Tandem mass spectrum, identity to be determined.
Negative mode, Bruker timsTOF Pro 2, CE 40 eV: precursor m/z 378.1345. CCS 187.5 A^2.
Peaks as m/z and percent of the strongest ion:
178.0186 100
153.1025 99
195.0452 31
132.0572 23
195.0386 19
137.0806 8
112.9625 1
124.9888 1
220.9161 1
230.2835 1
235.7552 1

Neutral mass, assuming [M+HCOO]-: 378.1345 - 44.9982 = 333.1363 Da.
Taking C16H20ClN5O from the 52 candidates at 10 ppm (+2.0 ppm error, RDBE 9).
Peak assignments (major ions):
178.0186 C8H5ClN3-, loss of C9H16N2O3
153.1025 C8H13N2O-, loss of C9H8ClN3O2
132.0572 C7H6N3-, loss of C10H15ClN2O3
Here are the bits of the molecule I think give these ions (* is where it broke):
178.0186 *CCc1cnc2c(Cl)cnn2c1
153.1025 *NC(=O)NC1CC=CCC1C
132.0572 *Cc1cnc2c(*)cnn2c1
In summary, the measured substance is CC1CC=CCC1NC(=O)NCCc1cnc2c(Cl)cnn2c1, of composition C16H20ClN5O.
